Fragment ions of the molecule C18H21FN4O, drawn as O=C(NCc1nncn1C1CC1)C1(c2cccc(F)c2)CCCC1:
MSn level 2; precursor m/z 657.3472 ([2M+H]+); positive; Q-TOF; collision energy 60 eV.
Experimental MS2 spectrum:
109.045 (10), 110.071 (9), 122.072 (11), 139.098 (100), 163.092 (70), 329.178 (34)
Collision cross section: 244.8
